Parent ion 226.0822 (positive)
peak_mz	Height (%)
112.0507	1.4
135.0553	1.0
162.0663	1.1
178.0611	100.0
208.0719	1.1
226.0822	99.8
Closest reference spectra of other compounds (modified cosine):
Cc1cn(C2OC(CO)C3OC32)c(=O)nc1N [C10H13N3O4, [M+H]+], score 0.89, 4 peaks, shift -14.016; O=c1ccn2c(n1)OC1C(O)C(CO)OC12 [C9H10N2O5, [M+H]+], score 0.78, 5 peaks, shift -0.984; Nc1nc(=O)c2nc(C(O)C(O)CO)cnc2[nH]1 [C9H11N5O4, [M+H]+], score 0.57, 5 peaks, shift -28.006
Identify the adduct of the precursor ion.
[M+H]+
What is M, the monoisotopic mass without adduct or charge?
225.0750
Give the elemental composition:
C9H11N3O4
Annotate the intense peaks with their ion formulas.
178.0611 C8H8N3O2+
Q: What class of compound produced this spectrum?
Organic oxygen compounds > Organooxygen compounds > Ethers
Report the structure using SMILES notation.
N=c1ccn2c(n1)OC1C(O)C(CO)OC12
Name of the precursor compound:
Ancitabine
Which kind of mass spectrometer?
Orbitrap ID-X
Which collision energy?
NCE 20%
